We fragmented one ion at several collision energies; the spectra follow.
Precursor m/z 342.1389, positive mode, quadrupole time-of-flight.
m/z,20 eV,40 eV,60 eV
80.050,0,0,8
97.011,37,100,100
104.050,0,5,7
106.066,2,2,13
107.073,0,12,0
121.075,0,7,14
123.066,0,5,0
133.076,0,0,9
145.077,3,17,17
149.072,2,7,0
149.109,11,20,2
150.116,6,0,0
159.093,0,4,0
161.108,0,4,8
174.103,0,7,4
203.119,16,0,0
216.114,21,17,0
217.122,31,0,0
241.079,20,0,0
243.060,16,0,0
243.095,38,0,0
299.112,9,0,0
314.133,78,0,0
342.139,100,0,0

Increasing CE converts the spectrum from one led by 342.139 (C17H20N5OS+) to one led by 97.011 (C5H5S+).
How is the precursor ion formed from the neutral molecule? [M+H]+. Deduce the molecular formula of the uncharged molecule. C17H19N5OS. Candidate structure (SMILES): CCN(C(=O)c1cn(Cc2cccs2)nn1)C(C)c1ccncc1. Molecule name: N-ethyl-N-[1-(pyridin-4-yl)ethyl]-1-[(thiophen-2-yl)methyl]-1H-1,2,3-triazole-4-carboxamide.
